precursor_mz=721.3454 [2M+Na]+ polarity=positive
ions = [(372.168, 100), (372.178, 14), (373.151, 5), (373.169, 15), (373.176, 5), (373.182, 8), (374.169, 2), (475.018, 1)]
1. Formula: C21H23N3O2
2. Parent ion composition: C42H46N6NaO4+
3. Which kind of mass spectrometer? Bruker timsTOF Pro 2
4. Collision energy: 20 eV
5. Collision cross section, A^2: 267.2
